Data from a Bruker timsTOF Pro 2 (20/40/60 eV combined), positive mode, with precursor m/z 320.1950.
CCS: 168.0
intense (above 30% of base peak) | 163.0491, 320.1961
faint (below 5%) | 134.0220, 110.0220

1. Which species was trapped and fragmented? [M+H]+
2. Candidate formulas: C17H28ClF2N (-0.3 ppm), C15H24F3N3O (+1.8 ppm), C13H29N5S2 (+4.0 ppm), C14H26FN3O4 (-9.4 ppm); 16 CHNOPSFCl formulas within 10 ppm
3. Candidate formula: C15H24F3N3O
4. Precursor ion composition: C15H25F3N3O+
5. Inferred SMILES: C1N(Cc2cnn(C)c2C(F)(F)F)CCCC1(CO)C(C)C
6. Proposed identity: (1-{[1-methyl-5-(trifluoromethyl)-1H-pyrazol-4-yl]methyl}-3-(propan-2-yl)piperidin-3-yl)methanol
